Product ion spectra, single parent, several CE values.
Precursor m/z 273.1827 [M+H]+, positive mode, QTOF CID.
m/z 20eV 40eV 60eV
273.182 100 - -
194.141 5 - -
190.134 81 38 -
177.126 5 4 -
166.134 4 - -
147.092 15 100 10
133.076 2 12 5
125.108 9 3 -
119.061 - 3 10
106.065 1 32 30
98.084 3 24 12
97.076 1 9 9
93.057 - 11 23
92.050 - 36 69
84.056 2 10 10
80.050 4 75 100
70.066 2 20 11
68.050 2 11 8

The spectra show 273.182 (C14H21N6+) as the strongest signal at low energy, with 80.050 (C5H6N+) taking its place at high energy.
Dominant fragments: 190.134 C11H16N3+; 147.092 C9H11N2+; 133.076 C8H9N2+; 106.065 C7H8N+; 98.084 C5H10N2+; 93.057 C6H7N+; 92.050 C6H6N+; 80.050 C5H6N+. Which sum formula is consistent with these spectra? C14H20N6. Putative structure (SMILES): C(c1ccncc1)N1CCN(Cc2cnnn2C)CC1.
